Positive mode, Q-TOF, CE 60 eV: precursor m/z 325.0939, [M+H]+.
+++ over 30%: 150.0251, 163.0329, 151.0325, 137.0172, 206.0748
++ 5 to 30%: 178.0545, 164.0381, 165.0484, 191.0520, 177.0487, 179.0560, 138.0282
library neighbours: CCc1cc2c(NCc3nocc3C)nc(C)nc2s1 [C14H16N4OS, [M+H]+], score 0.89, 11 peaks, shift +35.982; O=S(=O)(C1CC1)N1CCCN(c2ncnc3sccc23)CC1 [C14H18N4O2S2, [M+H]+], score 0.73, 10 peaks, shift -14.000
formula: C14H14F2N4OS
smiles: CCc1cc2c(NCc3cc(C(F)F)on3)nc(C)nc2s1
